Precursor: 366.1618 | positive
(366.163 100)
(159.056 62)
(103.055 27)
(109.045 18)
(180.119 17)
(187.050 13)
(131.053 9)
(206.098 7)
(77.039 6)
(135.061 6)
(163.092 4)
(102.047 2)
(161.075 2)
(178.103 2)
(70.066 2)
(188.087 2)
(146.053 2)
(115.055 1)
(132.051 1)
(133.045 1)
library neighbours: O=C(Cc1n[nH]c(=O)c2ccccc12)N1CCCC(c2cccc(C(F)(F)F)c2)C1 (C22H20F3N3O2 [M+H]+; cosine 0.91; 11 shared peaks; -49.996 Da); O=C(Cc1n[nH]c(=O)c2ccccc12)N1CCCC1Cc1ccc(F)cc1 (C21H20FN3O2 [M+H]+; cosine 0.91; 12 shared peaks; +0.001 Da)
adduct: [M+H]+
candidate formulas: C21H20FN3O2 (+1.6 ppm), C16H29ClNO4P (+6.2 ppm), C11H24N7O5P (-8.6 ppm), C12H24ClN7O4 (-9.1 ppm), C20H28ClNOS (-9.6 ppm); 73 CHNOPSFCl formulas within 10 ppm
formula: C21H20FN3O2
fragments: 187.050 C10H7N2O2+; 180.119 C11H15FN+; 159.056 C9H7N2O+; 109.045 C7H6F+; 103.055 C8H7+
rdbe: 13
smiles: O=C(Cc1n[nH]c(=O)c2ccccc12)N1CCCC1Cc1cccc(F)c1
instrument: Bruker timsTOF Pro 2
collision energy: stepped 20/40/60 eV
ccs: 178.3
